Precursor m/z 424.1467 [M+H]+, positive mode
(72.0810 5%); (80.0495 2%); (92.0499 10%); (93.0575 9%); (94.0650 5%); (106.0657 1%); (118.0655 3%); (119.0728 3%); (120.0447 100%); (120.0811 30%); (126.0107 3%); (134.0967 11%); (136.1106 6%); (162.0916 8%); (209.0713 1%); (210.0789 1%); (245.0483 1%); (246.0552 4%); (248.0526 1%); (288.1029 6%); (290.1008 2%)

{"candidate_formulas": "C20H26ClN3O3S (+2.6 ppm), C15H30Cl2F2N3O2P (-6.3 ppm), C12H27ClFN5O6S (+9.4 ppm); 191 CHNOPSFCl formulas within 10 ppm", "formula": "C20H26ClN3O3S", "fragments": "134.0967 C9H12N+; 120.0811 C8H10N+; 120.0447 C7H6NO+; 93.0575 C6H7N+; 92.0499 C6H6N+", "smiles": "CCN(CC)S(=O)(=O)c1cc(NC(=O)C(c2ccncc2)C(C)C)ccc1Cl", "instrument": "Bruker timsTOF Pro 2", "collision_energy": "60 eV", "ccs": "193.8"}
